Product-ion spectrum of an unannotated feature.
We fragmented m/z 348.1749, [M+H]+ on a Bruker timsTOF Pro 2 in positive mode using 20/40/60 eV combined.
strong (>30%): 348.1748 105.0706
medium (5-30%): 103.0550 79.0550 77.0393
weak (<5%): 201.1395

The [M+H]+ assignment implies a neutral mass of 348.1749 - 1.0073 = 347.1676 Da.
Accurate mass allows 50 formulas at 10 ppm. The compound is C18H25N3O2S (+2.5 ppm, 8 rings plus double bonds).
Product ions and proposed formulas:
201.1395 C13H17N2+, loss of C5H9NO2S
105.0706 C8H9+, loss of C10H17N3O2S
103.0550 C8H7+, loss of C10H19N3O2S
79.0550 C6H7+, loss of C12H19N3O2S
77.0393 C6H5+, loss of C12H21N3O2S; phenyl
Pieces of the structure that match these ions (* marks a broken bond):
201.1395 *c1c(C)nn(Cc2cccc(C)c2)c1C
105.0706 *Cc1cccc(C)c1
103.0550 *Cc1cccc(C)c1
79.0550 *c1cccc(*)c1
Everything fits CCN(C1CC1)S(=O)(=O)c1c(C)nn(Cc2cccc(C)c2)c1C, a C18H25N3O2S molecule.
